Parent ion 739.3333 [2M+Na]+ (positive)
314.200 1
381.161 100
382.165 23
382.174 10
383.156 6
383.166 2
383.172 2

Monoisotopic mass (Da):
358.1715
Formula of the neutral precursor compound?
C20H26N2O2S
Fragment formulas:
381.161 C20H26N2NaO2S+
Which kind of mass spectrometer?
Bruker timsTOF Pro 2
Collision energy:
40 eV
Collision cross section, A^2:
271.0
